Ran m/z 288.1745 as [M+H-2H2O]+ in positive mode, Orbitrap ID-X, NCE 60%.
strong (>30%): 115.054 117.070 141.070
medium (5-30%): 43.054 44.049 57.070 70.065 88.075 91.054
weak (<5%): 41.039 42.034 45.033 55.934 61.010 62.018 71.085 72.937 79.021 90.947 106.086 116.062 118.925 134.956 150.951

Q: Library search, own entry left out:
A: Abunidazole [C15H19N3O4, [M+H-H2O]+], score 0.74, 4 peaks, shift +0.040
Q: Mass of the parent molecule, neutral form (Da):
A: 323.1885
Q: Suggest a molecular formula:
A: C21H25NO2
Q: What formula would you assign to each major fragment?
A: 141.070 C11H9+, 117.070 C9H9+, 115.054 C9H7+
